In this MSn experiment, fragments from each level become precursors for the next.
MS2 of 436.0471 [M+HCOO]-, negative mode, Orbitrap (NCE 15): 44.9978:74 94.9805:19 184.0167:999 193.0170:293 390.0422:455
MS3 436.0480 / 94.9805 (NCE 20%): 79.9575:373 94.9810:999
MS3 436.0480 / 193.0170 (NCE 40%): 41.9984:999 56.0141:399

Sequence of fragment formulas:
C19H16Cl2N3O5-, minus C10H10ClNO4 gives C9H6ClN2O-
formula	C18H15Cl2N3O3
smiles	COc1cc(C(=O)NCCc2nc(-c3cccc(Cl)c3)no2)ccc1Cl
